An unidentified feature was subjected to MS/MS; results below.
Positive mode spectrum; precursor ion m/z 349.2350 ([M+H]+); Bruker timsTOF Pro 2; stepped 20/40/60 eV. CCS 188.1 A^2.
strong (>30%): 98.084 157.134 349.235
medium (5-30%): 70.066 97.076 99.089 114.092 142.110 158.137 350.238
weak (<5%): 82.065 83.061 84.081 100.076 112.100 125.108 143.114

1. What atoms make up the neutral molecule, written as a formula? C17H28N6O2
2. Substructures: amide; methoxy; tertiary amine; aniline nitrogen; piperazine
3. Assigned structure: COCCN1CCN(CC(=O)N2CCN(c3cnccn3)CC2)CC1
